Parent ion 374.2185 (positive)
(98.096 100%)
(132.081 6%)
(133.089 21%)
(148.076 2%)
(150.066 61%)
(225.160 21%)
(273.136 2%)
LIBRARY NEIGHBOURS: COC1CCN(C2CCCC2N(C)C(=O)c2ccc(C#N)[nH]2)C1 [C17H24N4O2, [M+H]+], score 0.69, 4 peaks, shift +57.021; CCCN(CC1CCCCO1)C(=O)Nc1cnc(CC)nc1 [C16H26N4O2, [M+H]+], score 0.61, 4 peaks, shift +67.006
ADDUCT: [M+H]+
NEUTRAL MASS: 373.2114
CANDIDATE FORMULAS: C19H27N5O3 (-0.4 ppm), C13H28N9O2P (+2.3 ppm), C18H31NO7 (+3.1 ppm), C17H32N3O4P (-4.9 ppm); 23 CHNOPSFCl formulas within 5 ppm
FORMULA: C19H27N5O3
FRAGMENTS: 225.160 C12H21N2O2+; 150.066 C7H8N3O+; 98.096 C6H12N+
SMILES: Cc1cn2nc(OCC3CCN(C(=O)NCC4CCCO4)CC3)ccc2n1
INSTRUMENT: Orbitrap ID-X
COLLISION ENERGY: 30% (normalized)
